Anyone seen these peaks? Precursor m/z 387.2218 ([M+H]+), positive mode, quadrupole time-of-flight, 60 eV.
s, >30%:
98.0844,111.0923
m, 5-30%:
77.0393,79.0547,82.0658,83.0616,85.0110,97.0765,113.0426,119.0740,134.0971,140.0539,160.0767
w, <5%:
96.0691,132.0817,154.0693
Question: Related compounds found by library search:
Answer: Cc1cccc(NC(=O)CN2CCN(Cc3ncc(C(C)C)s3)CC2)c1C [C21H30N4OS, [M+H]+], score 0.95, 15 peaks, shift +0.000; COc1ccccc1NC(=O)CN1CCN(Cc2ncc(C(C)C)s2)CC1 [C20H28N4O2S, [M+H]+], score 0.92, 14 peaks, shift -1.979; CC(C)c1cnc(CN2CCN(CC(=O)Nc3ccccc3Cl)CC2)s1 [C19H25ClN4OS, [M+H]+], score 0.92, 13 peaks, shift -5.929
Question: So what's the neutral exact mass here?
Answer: 386.2140
Question: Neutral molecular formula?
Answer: C21H30N4OS
Question: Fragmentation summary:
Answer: 111.0923 C6H11N2+, 98.0844 C5H10N2+, 97.0765 C5H9N2+
Question: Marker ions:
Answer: 77.0393 = phenyl
Question: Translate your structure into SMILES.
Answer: N1(Cc2ncc(C(C)C)s2)CCN(CC(=O)Nc2ccccc2CC)CC1
Question: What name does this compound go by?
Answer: N-(2-ethylphenyl)-2-(4-{[5-(propan-2-yl)-1,3-thiazol-2-yl]methyl}piperazin-1-yl)acetamide
